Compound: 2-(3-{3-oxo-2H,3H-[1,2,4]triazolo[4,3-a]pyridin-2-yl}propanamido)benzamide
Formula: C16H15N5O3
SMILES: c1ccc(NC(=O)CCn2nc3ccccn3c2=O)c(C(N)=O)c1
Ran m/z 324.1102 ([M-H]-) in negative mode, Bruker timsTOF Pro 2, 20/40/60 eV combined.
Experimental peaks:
**high** 134.036 [C6H4N3O-],189.066 [C10H9N2O2-]
**mid** 171.056 [C10H7N2O-],324.110 [C16H14N5O3-]
**low** 106.030
